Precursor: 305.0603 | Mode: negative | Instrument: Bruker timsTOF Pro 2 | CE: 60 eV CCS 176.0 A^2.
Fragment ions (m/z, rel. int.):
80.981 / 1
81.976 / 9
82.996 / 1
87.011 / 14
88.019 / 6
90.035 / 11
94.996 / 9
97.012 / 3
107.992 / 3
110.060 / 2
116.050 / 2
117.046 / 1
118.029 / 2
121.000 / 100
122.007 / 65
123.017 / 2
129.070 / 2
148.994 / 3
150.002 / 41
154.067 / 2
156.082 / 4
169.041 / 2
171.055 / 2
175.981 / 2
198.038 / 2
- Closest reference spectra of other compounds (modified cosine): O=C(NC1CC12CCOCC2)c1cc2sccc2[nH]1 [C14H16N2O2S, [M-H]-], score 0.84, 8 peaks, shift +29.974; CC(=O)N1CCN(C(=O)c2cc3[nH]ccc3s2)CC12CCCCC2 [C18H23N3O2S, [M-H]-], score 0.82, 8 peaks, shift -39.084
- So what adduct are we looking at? [M-H]-
- How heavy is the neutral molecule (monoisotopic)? 306.0674
- Proposed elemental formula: C14H14N2O4S
- Annotated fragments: 150.002 C7H4NOS-; 148.994 C7H3NOS-; 122.007 C6H4NS-; 121.000 C6H3NS-; 90.035 C6H4N-
- Tentative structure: O=C(NC1(C(=O)O)CCCC1)c1ncoc1-c1cccs1
